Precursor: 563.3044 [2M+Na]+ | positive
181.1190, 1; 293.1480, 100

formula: C13H22N2O4
smiles: COCC1CC(OC)CN1C(=O)C1CCC(=O)N1C
instrument: Bruker timsTOF Pro 2
collision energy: 60 eV
ccs: 230.0
